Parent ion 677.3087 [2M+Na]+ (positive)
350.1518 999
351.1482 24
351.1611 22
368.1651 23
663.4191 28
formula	C16H18FN7
instrument	Bruker timsTOF Pro 2
collision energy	40 eV
